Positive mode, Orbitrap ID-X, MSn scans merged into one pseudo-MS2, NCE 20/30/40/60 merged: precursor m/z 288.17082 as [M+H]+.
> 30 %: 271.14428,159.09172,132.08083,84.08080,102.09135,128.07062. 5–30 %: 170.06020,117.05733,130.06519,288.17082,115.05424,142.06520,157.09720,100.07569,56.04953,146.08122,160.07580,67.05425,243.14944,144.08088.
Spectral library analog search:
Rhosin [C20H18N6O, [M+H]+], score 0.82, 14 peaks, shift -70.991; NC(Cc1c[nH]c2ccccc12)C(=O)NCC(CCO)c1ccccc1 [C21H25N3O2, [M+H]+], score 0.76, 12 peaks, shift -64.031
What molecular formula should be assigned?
C16H21N3O2
Note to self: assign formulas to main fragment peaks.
271.14428 C16H19N2O2+, 159.09172 C10H11N2+, 132.08083 C9H10N+, 102.09135 C5H12NO+, 84.08080 C5H10N+
Substructure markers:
159.09172 = tryptophan immonium, 130.06519 = indolylmethyl (quinolinium), 84.08080 = tetrahydropyridinium (piperidine type)
Anyone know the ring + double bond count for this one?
8
SMILES:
O=C(C(N)Cc1c[nH]c2ccccc12)N1CCCC(O)C1
